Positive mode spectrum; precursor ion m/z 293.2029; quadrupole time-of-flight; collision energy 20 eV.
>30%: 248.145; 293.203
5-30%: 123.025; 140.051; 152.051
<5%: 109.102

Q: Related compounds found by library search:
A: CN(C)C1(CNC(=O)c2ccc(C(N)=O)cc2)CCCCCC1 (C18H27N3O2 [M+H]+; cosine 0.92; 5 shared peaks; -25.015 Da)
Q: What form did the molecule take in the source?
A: [M+H]+
Q: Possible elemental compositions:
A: C17H25FN2O (+1.8 ppm), C20H24N2 (+5.7 ppm), C10H22F2N8 (+7.1 ppm); 11 CHNOPSFCl formulas within 10 ppm
Q: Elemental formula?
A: C17H25FN2O
Q: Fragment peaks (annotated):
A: 248.145 C15H19FNO+, 152.051 C8H7FNO+, 123.025 C7H4FO+
Q: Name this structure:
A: N-{[1-(dimethylamino)cycloheptyl]methyl}-4-fluorobenzamide
Q: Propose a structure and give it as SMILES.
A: CN(C)C1(CNC(=O)c2ccc(F)cc2)CCCCCC1
